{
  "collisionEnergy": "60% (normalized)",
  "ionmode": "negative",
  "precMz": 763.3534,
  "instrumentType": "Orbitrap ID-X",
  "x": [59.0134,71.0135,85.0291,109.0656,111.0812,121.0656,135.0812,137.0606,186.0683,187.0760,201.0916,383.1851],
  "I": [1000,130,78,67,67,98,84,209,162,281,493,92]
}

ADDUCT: [M+HCOO]-
FORMULA: C38H54O13
GROUPS: ester; ketone; alcohol; glycoside; steroid-type tetracycle
SMILES: CC(=O)OC(C)(C)C=CC(=O)C(C)(O)C1C(O)CC2(C)C3CC=C4C(C=C(OC5OC(CO)C(O)C(O)C5O)C(=O)C4(C)C)C3(C)C(=O)CC12C
MAIN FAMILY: Cucurbitaceae
